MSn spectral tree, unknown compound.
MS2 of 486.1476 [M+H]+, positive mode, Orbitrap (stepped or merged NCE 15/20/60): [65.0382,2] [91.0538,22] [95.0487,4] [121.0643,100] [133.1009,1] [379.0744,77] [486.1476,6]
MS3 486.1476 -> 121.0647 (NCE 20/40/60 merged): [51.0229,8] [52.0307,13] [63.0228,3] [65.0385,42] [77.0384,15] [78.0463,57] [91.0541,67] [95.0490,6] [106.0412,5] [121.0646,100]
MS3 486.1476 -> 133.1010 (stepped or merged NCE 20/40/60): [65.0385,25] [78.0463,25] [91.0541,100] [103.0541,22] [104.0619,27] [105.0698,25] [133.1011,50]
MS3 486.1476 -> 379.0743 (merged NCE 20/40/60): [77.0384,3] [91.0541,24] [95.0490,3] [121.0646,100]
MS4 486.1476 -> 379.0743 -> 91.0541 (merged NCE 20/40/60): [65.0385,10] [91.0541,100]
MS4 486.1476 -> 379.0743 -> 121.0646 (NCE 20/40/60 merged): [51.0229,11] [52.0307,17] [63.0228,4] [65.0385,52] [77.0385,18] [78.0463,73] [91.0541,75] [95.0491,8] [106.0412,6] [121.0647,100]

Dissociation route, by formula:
C27H24N3O4S+ -(C19H15N3O3S)-> C8H9O+
C27H24N3O4S+ -(C7H9N)-> C20H15N2O4S+ -(C13H8N2O4S)-> C7H7+
C27H24N3O4S+ -(C7H9N)-> C20H15N2O4S+ -(C12H6N2O3S)-> C8H9O+
formula	C27H23N3O4S
smiles	COc1cccc(Cn2c(SCC(=O)NCc3ccccc3)nc3c(oc4ccccc43)c2=O)c1
